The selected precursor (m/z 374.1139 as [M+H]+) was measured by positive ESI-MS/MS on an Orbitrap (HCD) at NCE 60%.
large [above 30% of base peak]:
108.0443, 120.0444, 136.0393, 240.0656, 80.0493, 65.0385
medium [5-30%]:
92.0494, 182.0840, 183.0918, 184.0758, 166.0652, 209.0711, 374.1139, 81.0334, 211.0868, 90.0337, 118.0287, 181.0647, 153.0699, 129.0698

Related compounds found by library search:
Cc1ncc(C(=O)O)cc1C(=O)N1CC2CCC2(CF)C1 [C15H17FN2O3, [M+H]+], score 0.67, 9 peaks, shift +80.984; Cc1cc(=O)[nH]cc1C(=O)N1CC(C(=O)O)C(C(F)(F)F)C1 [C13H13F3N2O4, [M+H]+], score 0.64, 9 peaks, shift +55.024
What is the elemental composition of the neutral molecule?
C21H15N3O4
Which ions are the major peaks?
65.0385 C5H5+
Superclass/class:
Triazoles
What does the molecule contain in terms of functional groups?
carboxylic acid; phenol; benzene ring
Assigned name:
Deferasirox
SMILES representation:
c1cccc(O)c1-c1nc(-c2ccccc2O)n(-c2ccc(C(=O)O)cc2)n1
